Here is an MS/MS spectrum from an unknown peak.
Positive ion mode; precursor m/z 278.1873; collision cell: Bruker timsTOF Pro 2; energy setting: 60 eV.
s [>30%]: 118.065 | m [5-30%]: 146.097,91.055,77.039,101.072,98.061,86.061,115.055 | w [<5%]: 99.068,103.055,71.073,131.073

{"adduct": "[M+H]+", "formula": "C15H23N3O2", "groups": "amide; tertiary amine; benzene ring; morpholine", "smiles": "CN(CC(N)=O)CC1OCCN(C)C1c1ccccc1"}
